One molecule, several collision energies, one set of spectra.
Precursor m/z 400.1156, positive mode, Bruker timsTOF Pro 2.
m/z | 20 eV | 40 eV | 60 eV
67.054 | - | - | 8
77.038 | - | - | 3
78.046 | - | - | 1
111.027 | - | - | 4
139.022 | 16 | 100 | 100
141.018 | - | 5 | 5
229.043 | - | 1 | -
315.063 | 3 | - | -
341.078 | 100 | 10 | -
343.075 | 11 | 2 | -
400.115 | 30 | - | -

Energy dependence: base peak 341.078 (C18H17N2OS2+) at low CE -> 139.022 (C7H7OS+) at high CE.
Adduct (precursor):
[M+H]+
Major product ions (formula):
341.078 C18H17N2OS2+; 139.022 C7H7OS+
Formula:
C20H21N3O2S2
Translate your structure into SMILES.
CC(=O)NC(C)c1ccc(-c2csc(NC(=O)c3cc(C)c(C)s3)n2)cc1
What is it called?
N-{4-[4-(1-acetamidoethyl)phenyl]-1,3-thiazol-2-yl}-4,5-dimethylthiophene-2-carboxamide
